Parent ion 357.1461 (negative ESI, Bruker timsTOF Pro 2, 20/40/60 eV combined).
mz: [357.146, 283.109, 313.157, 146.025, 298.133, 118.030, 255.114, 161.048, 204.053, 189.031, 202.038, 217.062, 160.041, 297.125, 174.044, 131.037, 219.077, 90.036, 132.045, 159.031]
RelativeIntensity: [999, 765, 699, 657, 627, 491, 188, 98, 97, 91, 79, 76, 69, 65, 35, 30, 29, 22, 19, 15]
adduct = [M-H]-
candidate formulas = C11H24ClFN6O4 (+0.6 ppm), C19H22N2O5 (+1.4 ppm), C17H27O6P (-3.2 ppm), C10H21F3N8OS (+6.3 ppm); 76 CHNOPSFCl formulas within 10 ppm
formula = C19H22N2O5
precursor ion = C19H21N2O5-
fragments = 313.157 C18H21N2O3-, 298.133 C17H18N2O3-, 283.109 C16H15N2O3-, 255.114 C15H15N2O2-, 161.048 C9H7NO2-
neutral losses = CO2 (carbon dioxide) to 313.157
groups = carboxylic acid; amide; methoxy; benzene ring; indole; pyrrolidine
smiles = COc1cc2cc(C(=O)N3CCC4(C(=O)O)CCCC34)[nH]c2cc1OC
